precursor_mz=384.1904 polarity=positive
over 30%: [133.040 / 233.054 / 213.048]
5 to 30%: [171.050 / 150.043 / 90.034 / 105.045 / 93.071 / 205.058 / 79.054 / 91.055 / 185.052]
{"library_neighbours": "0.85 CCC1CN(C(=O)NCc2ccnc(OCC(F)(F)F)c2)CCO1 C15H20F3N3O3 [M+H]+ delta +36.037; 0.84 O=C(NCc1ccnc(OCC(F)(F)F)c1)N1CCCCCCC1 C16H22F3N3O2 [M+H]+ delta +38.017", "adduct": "[M+H]+", "candidate_formulas": "C19H24F3N3O2 (+2.8 ppm), C15H31Cl2N5O2 (-6.2 ppm), C11H26FN9O3S (-8.4 ppm), C20H30ClNO4 (-8.4 ppm), C25H22FN3 (+8.7 ppm); 68 CHNOPSFCl formulas within 10 ppm", "formula": "C19H24F3N3O2", "precursor_ion": "C19H25F3N3O2+", "fragments": "233.054 C9H8F3N2O2+, 213.048 C9H7F2N2O2+, 205.058 C8H8F3N2O+, 150.043 C7H6N2O2+, 79.054 C6H7+", "groups": "urea; pyridine; piperidine; trifluoromethyl", "smiles": "O=C(NCc1ccnc(OCC(F)(F)F)c1)N1CCCC2(CC=CCC2)C1", "name": "N-{[2-(2,2,2-trifluoroethoxy)pyridin-4-yl]methyl}-2-azaspiro[5.5]undec-8-ene-2-carboxamide", "instrument": "Bruker timsTOF Pro 2", "collision_energy": "60 eV", "ccs": "191.8"}
